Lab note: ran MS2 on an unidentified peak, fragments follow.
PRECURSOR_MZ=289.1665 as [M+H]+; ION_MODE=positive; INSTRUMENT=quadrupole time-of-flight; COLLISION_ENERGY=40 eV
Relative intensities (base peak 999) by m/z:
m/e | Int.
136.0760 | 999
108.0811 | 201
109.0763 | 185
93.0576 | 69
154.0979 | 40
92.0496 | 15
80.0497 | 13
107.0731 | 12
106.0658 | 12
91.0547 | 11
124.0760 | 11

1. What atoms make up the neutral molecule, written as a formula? C15H20N4O2
2. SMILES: Cc1cc(C)n(CC(=O)NCc2c(C)cc(C)[nH]c2=O)n1
